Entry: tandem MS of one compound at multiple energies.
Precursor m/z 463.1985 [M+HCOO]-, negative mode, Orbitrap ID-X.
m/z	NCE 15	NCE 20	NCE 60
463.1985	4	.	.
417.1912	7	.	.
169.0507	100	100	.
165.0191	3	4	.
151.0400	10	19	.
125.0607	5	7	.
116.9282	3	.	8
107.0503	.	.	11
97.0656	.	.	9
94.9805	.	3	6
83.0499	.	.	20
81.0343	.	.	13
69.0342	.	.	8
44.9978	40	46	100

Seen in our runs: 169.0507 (C8H9O4-) tops the low-energy scan, 44.9978 (CHO2-) tops the high-energy scan.
Q: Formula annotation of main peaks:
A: 169.0507 C8H9O4-, 151.0400 C8H7O3-, 107.0503 C7H7O-, 83.0499 C5H7O-, 81.0343 C5H5O-, 44.9978 CHO2-
Q: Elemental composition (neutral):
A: C23H30O7
Q: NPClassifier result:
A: Terpenoids > Sesquiterpenoids
Q: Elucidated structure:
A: CC(O)C(=O)C=CC=CC(=O)OC1C=C2COC(=O)C2(O)C2(C)CCCC(C)(C)C12
Q: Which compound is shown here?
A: (E,E)-6-carbonyl-7-hydroxy-2,4-octadienoic acid 6-strobilactone-B ester
Q: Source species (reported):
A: Aspergillus ustus
